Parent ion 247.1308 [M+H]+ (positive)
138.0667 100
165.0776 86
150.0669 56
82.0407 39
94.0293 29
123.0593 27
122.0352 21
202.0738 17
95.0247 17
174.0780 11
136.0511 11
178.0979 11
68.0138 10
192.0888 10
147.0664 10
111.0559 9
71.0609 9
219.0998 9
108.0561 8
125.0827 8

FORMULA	C11H14N6O
FRAGMENTS	150.0669 C7H8N3O+, 138.0667 C6H8N3O+, 122.0352 C5H4N3O+, 94.0293 C5H4NO+, 82.0407 C3H4N3+
SMILES	CCOc1cc(N2CCn3cnnc3C2)ncn1
INSTRUMENT	Bruker timsTOF Pro 2
COLLISION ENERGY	40 eV
CCS	161.0
